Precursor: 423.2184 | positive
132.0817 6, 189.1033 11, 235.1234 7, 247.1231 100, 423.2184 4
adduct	[M+H]+
candidate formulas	C18H34F4O4S (-0.6 ppm), C24H27FN4O2 (-1.6 ppm), C13H29F3N6O6 (+2.5 ppm), C19H30F4N4S (-3.8 ppm); 56 CHNOPSFCl formulas within 5 ppm
formula	C24H27FN4O2
rdbe	13
smiles	c1ccc(Cn2cc(CNC(=O)CN3CCC(F)(CO)C3)c(-c3ccccc3)n2)cc1
instrument	Orbitrap ID-X
collision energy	NCE 20
